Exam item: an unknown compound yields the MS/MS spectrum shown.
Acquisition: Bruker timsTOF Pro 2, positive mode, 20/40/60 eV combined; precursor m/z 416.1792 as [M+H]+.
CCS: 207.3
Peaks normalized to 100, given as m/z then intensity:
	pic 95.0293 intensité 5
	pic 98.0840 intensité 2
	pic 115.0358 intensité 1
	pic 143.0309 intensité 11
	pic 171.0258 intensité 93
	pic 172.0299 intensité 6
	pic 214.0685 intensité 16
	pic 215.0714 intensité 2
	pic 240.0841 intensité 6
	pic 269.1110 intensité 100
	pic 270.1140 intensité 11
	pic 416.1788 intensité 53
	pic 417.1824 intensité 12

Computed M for [M+H]+: 416.1792 - 1.0073 = 415.1719
Mass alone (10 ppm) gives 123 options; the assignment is C22H23F2N3O3, error +2.8 ppm, RDBE 12.
Fragments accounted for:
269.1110 C13H15F2N2O2+, loss of C9H9NO
240.0841 C12H12F2NO2+, loss of C10H12N2O
214.0685 C10H10F2NO2+, loss of C12H14N2O
171.0258 C8H5F2O2+, loss of C14H19N3O
143.0309 C7H5F2O+, loss of C15H19N3O2
95.0293 C6H4F+, loss of C16H20FN3O3
Annotated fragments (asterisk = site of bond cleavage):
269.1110 *CN1CCN(C(=O)c2cccc(OC(F)F)c2)CC1
240.0841 *CCN(CC*)C(=O)c1cccc(OC(F)F)c1
171.0258 *C(=O)c1cccc(OC(F)F)c1
143.0309 *c1cccc(OC(F)F)c1
It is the C22H23F2N3O3 compound drawn as O=C(c1cccc(OC(F)F)c1)N1CCN(CC(=O)N2CCc3ccccc32)CC1.
